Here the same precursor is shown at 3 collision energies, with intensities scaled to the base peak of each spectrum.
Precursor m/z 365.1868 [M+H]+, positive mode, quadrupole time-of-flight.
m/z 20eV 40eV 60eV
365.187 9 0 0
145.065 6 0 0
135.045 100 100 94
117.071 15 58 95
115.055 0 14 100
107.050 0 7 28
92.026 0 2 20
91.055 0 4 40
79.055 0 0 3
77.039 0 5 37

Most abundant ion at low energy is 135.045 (C8H7O2+); at high energy it is 115.055 (C9H7+).
1. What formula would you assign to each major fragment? 135.045 C8H7O2+; 117.071 C9H9+; 115.055 C9H7+; 107.050 C7H7O+; 92.026 C6H4O+; 91.055 C7H7+; 77.039 C6H5+
2. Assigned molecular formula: C22H24N2O3
3. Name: 1-(4-methoxybenzoyl)-4-(1-phenylcyclopropanecarbonyl)piperazine
4. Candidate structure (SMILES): COc1ccc(C(=O)N2CCN(C(=O)C3(c4ccccc4)CC3)CC2)cc1
